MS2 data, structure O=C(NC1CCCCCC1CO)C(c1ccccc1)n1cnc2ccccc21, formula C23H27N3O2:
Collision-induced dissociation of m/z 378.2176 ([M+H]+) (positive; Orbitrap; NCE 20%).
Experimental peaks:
mzs = [378.219, 232.171, 119.061, 126.128, 201.079, 136.077]
intensities = [100, 59, 10, 8, 7, 3]
ann = ["C23H28N3O2+", "C15H22NO+", "C7H7N2+", "C8H16N+", "C12H11NO2+", "C8H10NO+"]
